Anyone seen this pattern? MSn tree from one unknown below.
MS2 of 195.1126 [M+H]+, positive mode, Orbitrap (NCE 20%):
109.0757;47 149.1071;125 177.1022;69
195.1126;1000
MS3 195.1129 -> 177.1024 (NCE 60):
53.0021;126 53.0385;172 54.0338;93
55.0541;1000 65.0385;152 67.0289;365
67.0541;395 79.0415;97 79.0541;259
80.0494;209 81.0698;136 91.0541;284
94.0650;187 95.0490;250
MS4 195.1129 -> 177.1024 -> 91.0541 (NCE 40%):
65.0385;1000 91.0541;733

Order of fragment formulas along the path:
C10H15N2O2+ -(H2O)-> C10H13N2O+
- Molecular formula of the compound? C10H14N2O2
- Can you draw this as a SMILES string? C1CCCCC1c1cc(C(=O)O)n[nH]1
